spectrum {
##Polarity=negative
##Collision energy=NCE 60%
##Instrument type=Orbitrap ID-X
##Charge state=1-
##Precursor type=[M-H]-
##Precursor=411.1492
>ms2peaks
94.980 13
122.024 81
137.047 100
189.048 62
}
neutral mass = 412.1569
precursor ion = C21H23N4O3S-
fragments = 189.048 C10H9N2S-
formula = C21H24N4O3S
rdbe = 12
groups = methoxy, urea, benzene ring, thiophene, pyrazole
smiles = C1(c2cc(-c3ccsc3)nn2CCNC(=O)Nc2cccc(OC)c2OC)CC1
